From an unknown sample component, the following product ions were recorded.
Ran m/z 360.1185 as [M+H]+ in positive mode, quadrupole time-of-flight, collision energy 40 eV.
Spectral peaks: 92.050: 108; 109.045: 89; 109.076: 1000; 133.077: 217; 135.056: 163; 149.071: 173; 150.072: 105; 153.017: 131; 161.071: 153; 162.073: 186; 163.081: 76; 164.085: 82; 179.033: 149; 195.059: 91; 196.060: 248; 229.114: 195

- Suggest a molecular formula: C18H18FN3O2S
- What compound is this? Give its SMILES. Cc1ccc(NC(=O)C2CSC(Cc3ccccc3F)C(=O)N2)nc1
